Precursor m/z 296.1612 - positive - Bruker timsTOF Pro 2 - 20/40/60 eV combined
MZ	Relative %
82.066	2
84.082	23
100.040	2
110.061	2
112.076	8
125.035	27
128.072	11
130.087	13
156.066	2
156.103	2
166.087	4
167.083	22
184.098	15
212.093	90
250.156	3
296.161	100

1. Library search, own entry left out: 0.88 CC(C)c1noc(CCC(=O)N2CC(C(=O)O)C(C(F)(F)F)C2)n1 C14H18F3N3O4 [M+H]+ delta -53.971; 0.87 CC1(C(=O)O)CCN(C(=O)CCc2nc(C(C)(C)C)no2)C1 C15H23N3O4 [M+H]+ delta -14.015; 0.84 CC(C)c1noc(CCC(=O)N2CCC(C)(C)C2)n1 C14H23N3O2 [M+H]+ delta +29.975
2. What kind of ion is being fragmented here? [M+H]+
3. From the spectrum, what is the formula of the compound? C14H21N3O4
4. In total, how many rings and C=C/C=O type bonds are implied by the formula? 6
5. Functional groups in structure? carboxylic acid; amide; pyrrolidine
6. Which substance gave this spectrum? 3-methyl-1-{3-[3-(propan-2-yl)-1,2,4-oxadiazol-5-yl]propanoyl}pyrrolidine-3-carboxylic acid
7. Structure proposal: CC(C)c1noc(CCC(=O)N2CCC(C)(C(=O)O)C2)n1
